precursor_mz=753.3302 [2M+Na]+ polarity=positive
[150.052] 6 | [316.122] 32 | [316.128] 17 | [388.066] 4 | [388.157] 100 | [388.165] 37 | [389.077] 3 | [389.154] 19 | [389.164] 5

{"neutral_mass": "365.1715", "formula": "C19H22F3N3O", "smiles": "C(F)(F)(F)c1ccccc1C1CC1C(=O)Nc1c(C)nn(C(C)C)c1C", "instrument": "Bruker timsTOF Pro 2", "collision_energy": "20/40/60 eV combined", "ccs": "266.8"}
